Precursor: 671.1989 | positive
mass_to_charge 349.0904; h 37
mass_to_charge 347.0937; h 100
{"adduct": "[2M+Na]+", "neutral_mass": "324.1041", "formula": "C16H18ClFN2O2", "rdbe": "8", "instrument": "Bruker timsTOF Pro 2", "collision_energy": "40 eV", "ccs": "241.0"}
